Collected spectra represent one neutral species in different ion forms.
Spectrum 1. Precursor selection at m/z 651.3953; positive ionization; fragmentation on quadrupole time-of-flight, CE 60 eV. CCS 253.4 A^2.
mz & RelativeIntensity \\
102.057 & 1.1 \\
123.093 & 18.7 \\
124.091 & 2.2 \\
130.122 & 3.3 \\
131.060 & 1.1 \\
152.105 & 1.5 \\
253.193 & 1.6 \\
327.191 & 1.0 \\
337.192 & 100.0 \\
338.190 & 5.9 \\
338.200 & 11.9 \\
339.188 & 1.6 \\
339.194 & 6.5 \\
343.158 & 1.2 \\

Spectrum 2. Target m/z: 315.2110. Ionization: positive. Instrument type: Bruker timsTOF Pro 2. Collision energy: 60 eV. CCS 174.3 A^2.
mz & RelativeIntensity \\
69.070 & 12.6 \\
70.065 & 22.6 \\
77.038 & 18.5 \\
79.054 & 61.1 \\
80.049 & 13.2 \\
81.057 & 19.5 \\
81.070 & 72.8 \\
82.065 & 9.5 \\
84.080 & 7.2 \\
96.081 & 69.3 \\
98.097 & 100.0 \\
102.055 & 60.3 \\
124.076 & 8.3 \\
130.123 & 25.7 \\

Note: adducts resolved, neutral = 314.2030 from 651.3953 as [2M+Na]+; 314.2037 from 315.2110 as [M+H]+.
Which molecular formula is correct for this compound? C16H30N2O2S. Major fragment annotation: from the [M+H]+ precursor, 130.123 C7H16NO+; 98.097 C6H12N+; 96.081 C6H10N+; 81.070 C6H9+; 79.054 C6H7+. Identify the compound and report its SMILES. CCSC1CCCC(NC(=O)N2CCCC(COC)C2)C1.
